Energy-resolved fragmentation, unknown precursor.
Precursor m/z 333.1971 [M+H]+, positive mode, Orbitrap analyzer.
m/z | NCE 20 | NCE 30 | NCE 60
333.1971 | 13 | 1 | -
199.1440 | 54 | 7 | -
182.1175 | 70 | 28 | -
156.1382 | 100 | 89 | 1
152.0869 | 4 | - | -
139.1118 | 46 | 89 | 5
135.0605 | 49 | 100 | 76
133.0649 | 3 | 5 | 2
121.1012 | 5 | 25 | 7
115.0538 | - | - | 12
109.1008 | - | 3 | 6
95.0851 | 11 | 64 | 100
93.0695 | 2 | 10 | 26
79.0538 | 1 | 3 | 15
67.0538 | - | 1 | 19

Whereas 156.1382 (C9H18NO+) is the most intense fragment under gentle conditions, 95.0851 (C7H11+) prevails under harsh ones.
{"fragments": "199.1440 C10H19N2O2+, 182.1175 C10H16NO2+, 156.1382 C9H18NO+, 139.1118 C9H15O+, 135.0605 C9H8F+, 121.1012 C9H13+, 115.0538 C9H7+, 95.0851 C7H11+", "formula": "C19H25FN2O2", "smiles": "O=C(NC1CCc2c(F)cccc21)NC1CCCC12CCOCC2"}
